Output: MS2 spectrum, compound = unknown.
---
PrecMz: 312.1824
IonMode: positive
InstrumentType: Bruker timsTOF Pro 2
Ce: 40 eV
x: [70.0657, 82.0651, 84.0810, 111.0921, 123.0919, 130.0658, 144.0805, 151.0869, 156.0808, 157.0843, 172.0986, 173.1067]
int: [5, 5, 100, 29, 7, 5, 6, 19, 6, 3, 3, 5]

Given [M+H]+, one obtains M = 312.1824 - 1.0073 = 311.1751 Da.
20 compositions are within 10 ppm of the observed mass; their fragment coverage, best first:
C17H21N5O +1.6 ppm, 98%
C14H22FN5O2 -2.0 ppm, 97%
C15H26N3O2P -3.7 ppm, 97%
Fragment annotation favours C17H21N5O, with a +1.6 ppm error and RDBE of 10.
Consistent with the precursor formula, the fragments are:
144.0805 C10H10N+, loss of C7H12N4O
130.0658 C9H8N+, loss of C8H14N4O
84.0810 C5H10N+, loss of C12H12N4O
82.0651 C5H8N+, loss of C12H14N4O
70.0657 C4H8N+, loss of C13H14N4O; pyrrolinium (proline/pyrrolidine immonium)
Fragmentation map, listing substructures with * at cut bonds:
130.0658 *N1c2ccccc2CC1C
84.0810 *CC1CCCN1
82.0651 *CC1CCCN1
70.0657 *C1CCCN1
Hit: 2-methyl-1-{1-[(pyrrolidin-2-yl)methyl]-1H-1,2,3-triazole-4-carbonyl}-2,3-dihydro-1H-indole, C17H21N5O, CC1Cc2ccccc2N1C(=O)c1cn(CC2CCCN2)nn1
